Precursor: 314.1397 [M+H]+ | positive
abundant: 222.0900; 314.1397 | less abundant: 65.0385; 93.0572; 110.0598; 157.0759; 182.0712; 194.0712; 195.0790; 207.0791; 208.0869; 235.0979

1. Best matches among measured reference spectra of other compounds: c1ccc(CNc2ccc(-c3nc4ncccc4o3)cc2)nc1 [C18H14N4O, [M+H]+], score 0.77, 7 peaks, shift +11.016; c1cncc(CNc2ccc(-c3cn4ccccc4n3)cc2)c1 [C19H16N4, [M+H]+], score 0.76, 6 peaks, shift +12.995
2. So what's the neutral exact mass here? 313.1327
3. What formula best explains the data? C19H15N5
4. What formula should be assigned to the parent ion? C19H16N5+
5. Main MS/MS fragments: 235.0979 C14H11N4+, 222.0900 C13H10N4+, 208.0869 C13H10N3+, 207.0791 C13H9N3+, 195.0790 C12H9N3+, 194.0712 C12H8N3+, 93.0572 C6H7N+
6. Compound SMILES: Cc1cc(NCc2ccccn2)n2c(nc3ccccc32)c1C#N
7. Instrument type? Orbitrap ID-X, MSn scans merged into one pseudo-MS2
8. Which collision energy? merged NCE 20/40/45/60
